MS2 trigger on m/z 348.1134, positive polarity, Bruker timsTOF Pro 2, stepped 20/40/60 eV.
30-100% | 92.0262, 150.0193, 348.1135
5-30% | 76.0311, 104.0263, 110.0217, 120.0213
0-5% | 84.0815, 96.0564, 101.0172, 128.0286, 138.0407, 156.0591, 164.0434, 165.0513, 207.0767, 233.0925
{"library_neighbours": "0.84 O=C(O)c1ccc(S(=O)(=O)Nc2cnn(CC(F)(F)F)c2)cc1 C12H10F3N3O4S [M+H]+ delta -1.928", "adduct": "[M+H]+", "formula": "C15H17N5O3S", "precursor_ion": "C15H18N5O3S+", "fragments": "207.0767 C10H11N2O3+, 150.0193 C7H4NO3+, 76.0311 C6H4+", "rdbe": "10", "groups": "amide, nitro, benzene ring", "smiles": "O=[N+]([O-])c1ccc(C(=O)N2CCCN(c3nc(C)ns3)CC2)cc1"}
